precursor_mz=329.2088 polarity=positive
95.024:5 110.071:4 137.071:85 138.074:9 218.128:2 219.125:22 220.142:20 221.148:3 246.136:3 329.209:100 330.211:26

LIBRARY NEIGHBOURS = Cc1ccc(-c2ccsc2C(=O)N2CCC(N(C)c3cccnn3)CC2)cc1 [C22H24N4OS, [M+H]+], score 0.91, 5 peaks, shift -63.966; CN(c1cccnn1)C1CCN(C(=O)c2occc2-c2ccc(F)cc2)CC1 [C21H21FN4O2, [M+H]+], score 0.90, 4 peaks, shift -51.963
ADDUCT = [M+H]+
FORMULA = C17H24N6O
SMILES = CC(C)n1cc(C(=O)N2CCC(N(C)c3cccnn3)CC2)cn1
INSTRUMENT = Bruker timsTOF Pro 2
COLLISION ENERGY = 20 eV
CCS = 183.6
